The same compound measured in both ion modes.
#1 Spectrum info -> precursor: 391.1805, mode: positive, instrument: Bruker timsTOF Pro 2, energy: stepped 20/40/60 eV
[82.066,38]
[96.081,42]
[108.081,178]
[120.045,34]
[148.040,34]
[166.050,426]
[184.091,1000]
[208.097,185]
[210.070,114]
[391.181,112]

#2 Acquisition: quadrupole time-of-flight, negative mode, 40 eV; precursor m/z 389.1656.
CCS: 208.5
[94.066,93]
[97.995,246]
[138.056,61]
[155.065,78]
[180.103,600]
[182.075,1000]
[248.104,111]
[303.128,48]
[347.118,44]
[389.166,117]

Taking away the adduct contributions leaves 390.1732 from 391.1805 as [M+H]+, 390.1729 from 389.1656 as [M-H]-.
Which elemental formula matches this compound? C19H26N4O3S. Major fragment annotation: from the [M-H]- precursor, 182.075 C8H12N3S-; 180.103 C10H14NO2-; 155.065 C7H11N2S-; 97.995 C3H2N2S-; 94.066 C6H8N-. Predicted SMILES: C1CNCCC1c1cnc(NC(=O)c2[nH]c(C)c(C(=O)OC(C)C)c2C)s1.
